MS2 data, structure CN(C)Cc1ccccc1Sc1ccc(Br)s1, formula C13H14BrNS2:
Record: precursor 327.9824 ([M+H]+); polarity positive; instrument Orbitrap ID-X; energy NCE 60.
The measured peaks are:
MZ 68.9792 INT 2, MZ 148.9054 INT 2, MZ 171.0263 INT 22, MZ 202.9983 INT 100, MZ 204.0061 INT 12
